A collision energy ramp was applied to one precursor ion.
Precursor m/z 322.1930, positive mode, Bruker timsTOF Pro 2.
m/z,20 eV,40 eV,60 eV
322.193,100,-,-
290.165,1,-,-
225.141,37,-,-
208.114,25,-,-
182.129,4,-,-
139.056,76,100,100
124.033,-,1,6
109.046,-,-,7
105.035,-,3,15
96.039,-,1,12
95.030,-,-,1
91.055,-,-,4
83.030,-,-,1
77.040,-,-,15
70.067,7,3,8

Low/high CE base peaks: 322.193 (C17H25FN3O2+) / 139.056 (C8H8FO+).
1. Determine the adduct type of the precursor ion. [M+H]+
2. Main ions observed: 225.141 C12H18FN2O+, 208.114 C12H15FNO+, 139.056 C8H8FO+, 96.039 C6H5F+
3. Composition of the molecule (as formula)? C17H24FN3O2
4. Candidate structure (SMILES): COc1ccc(CN2CCN(C(=O)C3CCCN3)CC2)cc1F
